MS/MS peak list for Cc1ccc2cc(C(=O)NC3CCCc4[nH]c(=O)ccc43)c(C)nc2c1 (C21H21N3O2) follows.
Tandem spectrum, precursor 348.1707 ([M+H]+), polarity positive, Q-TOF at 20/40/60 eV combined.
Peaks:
201.1025 100 C12H13N2O+
156.0812 68 C11H10N+
348.1712 53 C21H22N3O2+
184.0761 48 C12H10NO+
129.0704 14
148.0752 13 C9H10NO+
141.0576 9 C10H7N+
128.0621 6
Collision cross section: 192.3
